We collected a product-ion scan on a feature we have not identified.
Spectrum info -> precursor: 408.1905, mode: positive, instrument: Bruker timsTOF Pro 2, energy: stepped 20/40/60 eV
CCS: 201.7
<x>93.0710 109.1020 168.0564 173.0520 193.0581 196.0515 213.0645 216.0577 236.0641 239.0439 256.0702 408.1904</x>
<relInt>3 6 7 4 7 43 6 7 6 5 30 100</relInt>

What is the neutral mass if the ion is [M+H]+? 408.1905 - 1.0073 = 407.1832 Da.
109 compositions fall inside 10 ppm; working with C21H24F3N3O2 (+2.9 ppm; RDBE 10).
Reading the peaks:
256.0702 C11H9F3N3O+, loss of C10H16O
239.0439 C11H6F3N2O+, loss of C10H19NO
213.0645 C10H8F3N2+, loss of C11H17NO2
109.1020 C8H13+, loss of C13H12F3N3O2
Each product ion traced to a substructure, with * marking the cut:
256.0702 *NC(=O)c1cccc(-n2nccc2C(F)(F)F)c1
239.0439 *C(=O)c1cccc(-n2nccc2C(F)(F)F)c1
213.0645 *c1cccc(-n2nccc2C(F)(F)F)c1
Confirmed: O=C(NC1CCC2(CCOCC2)CC1)c1cccc(-n2nccc2C(F)(F)F)c1 (C21H24F3N3O2).
